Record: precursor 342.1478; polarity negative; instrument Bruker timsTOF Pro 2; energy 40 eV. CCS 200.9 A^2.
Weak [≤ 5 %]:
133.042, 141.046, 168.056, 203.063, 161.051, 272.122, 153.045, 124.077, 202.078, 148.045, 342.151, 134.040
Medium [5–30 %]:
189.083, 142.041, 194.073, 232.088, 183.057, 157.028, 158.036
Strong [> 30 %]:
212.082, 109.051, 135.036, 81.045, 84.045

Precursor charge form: [M-H]-
Enter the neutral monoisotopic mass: 343.1557
The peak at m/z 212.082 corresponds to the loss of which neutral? C4H7FN4
What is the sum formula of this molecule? C16H18FN7O
What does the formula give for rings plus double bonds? 11
What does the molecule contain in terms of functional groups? amide, aniline nitrogen, nitrile, benzene ring, pyrrolidine, aryl fluoride
Common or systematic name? 1-(4-cyano-2-fluorophenyl)-N-[2-(1H-1,2,3,4-tetrazol-5-yl)propan-2-yl]pyrrolidine-3-carboxamide
Any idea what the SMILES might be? c1(N2CCC(C(=O)NC(C)(C)c3nnn[nH]3)C2)ccc(C#N)cc1F
